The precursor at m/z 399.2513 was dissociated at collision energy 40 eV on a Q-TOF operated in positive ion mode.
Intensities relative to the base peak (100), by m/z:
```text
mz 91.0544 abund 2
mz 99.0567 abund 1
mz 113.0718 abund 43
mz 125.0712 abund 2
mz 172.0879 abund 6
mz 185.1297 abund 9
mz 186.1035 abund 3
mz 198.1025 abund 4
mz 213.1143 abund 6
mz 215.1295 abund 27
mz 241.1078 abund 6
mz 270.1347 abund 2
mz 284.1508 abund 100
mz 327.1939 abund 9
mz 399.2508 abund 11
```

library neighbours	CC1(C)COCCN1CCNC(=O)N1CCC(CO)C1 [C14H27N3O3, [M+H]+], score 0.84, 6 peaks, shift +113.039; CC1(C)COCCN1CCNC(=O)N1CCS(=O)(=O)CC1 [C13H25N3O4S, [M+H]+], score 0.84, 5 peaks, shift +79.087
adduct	[M+H]+
neutral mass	398.2430
candidate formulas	C21H30N6O2 (+2.5 ppm), C25H34O4 (-4.2 ppm), C20H40ClFO2S (+4.7 ppm), C15H35FN6O3S (-8.8 ppm); 54 CHNOPSFCl formulas within 10 ppm
formula	C21H30N6O2
groups	tertiary amine; urea; benzene ring; morpholine
smiles	CC1(C)COCCN1CCNC(=O)N1CCn2c(Cc3ccccc3)nnc2C1
name	3-benzyl-N-[2-(3,3-dimethylmorpholin-4-yl)ethyl]-5H,6H,7H,8H-[1,2,4]triazolo[4,3-a]pyrazine-7-carboxamide
